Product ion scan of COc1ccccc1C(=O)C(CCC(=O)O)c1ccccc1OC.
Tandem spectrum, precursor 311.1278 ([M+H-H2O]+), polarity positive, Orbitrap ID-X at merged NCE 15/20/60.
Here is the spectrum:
91.0538	16	C7H7+
135.0438	24	C8H7O2+
175.0754	91	C11H11O2+
203.0703	12	C12H11O3+
265.1220	100	C18H17O2+
293.1173	16	C19H17O3+
311.1280	23	C19H19O4+
